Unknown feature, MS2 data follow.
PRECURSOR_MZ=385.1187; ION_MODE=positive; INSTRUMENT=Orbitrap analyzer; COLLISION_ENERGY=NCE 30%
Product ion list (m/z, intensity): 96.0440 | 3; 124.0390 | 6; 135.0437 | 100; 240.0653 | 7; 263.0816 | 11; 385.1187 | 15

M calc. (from [M+H-H2O]+): 385.1187 + 17.0033 = 402.1220 Da
Tolerance 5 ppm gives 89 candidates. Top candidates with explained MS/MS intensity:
C16H18N8O3S -0.7 ppm, 100%
C10H17F3N8O6 -0.8 ppm, 100%
C23H18N2O5 +1.0 ppm, 100%
Tie-break: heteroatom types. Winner C23H18N2O5 (+1.0 ppm, RDBE 16); runner-up C16H18N8O3S needs more element kinds.
Which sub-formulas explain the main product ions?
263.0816 C16H11N2O2+, loss of C7H6O2
240.0653 C14H10NO3+, loss of C9H7NO
135.0437 C8H7O2+, loss of C15H10N2O2; methylenedioxybenzyl or methoxybenzoyl
In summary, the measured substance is C1Oc2ccc(CN3C(=O)C(O)(CC(=O)c4ccccn4)c4ccccc43)cc2O1, of composition C23H18N2O5.
